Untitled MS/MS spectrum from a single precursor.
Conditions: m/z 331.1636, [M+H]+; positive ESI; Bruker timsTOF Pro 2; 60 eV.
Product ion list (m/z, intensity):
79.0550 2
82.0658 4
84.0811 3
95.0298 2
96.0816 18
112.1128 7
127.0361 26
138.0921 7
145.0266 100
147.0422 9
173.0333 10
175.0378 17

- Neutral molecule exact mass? 330.1555
- What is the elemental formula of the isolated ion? C16H22F3N2O2+
- formula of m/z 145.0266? C7H4F3+
- Neutral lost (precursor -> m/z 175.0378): C8H16N2O
- Proposed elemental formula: C16H21F3N2O2
- Detected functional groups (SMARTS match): amide; primary amine; benzene ring; piperidine; trifluoromethyl
- Molecular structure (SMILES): CC(N)C1CCCN(C(=O)COc2cccc(C(F)(F)F)c2)C1
- Which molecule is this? 1-[3-(1-aminoethyl)piperidin-1-yl]-2-[3-(trifluoromethyl)phenoxy]ethan-1-one
